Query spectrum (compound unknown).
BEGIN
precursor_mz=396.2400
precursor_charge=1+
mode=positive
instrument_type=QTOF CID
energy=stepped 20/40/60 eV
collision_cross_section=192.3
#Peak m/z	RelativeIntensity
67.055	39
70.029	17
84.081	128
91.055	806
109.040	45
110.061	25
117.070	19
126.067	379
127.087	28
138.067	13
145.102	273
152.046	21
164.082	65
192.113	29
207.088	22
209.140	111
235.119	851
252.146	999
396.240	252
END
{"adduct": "[M+H]+", "precursor_ion": "C22H30N5O2+", "fragments": "252.146 C11H18N5O2+, 235.119 C11H15N4O2+, 91.055 C7H7+", "formula": "C22H29N5O2", "groups": "methoxy, aniline nitrogen, urea, benzene ring, piperidine, pyrimidine", "smiles": "COc1ccnc(NC2CCN(C(=O)NC(c3ccccc3)C3CCC3)CC2)n1"}
